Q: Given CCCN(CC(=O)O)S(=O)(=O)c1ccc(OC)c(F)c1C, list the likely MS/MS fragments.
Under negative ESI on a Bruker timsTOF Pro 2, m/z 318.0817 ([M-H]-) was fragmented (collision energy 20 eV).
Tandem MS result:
ProductMz: 318.0833, 260.0779, 203.0187, 139.0569
I(rel): 13, 8, 100, 14
Collision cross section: 172.6
